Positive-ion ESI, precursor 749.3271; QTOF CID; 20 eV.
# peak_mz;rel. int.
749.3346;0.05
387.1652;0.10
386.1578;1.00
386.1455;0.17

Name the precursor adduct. [2M+Na]+
What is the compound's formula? C19H25NO6
